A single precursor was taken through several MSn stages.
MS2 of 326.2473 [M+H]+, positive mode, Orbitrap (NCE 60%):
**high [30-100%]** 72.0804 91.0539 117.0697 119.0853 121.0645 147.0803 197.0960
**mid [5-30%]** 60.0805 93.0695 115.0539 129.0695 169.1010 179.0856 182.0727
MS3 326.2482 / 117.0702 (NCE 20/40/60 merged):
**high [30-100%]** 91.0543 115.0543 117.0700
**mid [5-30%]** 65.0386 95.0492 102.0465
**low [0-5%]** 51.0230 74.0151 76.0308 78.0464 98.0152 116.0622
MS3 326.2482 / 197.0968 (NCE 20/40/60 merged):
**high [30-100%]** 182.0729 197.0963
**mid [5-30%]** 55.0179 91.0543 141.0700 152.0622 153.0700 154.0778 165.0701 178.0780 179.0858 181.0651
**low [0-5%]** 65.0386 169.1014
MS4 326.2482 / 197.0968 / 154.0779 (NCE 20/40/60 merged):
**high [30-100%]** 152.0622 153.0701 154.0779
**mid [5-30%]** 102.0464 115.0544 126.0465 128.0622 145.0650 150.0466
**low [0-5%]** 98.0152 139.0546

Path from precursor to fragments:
C22H32NO+, minus C13H23NO gives C9H9+
C22H32NO+, minus C8H19N gives C14H13O+, minus C2H3O gives C12H10+
formula	C22H31NO
name	tolterodine
smiles	Cc1ccc(O)c(C(CCN(C(C)C)C(C)C)c2ccccc2)c1
